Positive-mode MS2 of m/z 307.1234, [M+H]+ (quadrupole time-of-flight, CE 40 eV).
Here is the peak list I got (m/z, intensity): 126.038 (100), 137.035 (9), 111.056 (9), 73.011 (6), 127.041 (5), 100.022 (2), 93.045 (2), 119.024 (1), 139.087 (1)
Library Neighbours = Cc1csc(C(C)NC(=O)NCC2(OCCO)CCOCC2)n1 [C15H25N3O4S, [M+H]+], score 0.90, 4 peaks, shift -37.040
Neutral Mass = 306.1150
Candidate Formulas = C9H13F3N8O (-1.0 ppm), C11H17ClF2N6 (-3.3 ppm), C14H18N4O2S (+3.5 ppm), C13H17F3N2O3 (-9.8 ppm); 44 CHNOPSFCl formulas within 10 ppm
Formula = C14H18N4O2S
Fragments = 137.035 C6H5N2O2+; 126.038 C6H8NS+; 111.056 C5H7N2O+
Smiles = CCOc1ncccc1NC(=O)NC(C)c1nc(C)cs1
